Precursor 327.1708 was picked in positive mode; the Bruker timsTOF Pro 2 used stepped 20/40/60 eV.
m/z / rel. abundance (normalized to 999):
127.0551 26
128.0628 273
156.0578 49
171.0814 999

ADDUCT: [M+H]+
NEUTRAL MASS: 326.1630
PRECURSOR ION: C19H23N2O3+
FRAGMENTS: 171.0814 C12H11O+; 156.0578 C11H8O+; 128.0628 C10H8+
FORMULA: C19H22N2O3
RDBE: 10
GROUPS: amide, lactam, methoxy, benzene ring
SMILES: COc1cc(CNC(=O)C2CC(C)CC(=O)N2)cc2ccccc12
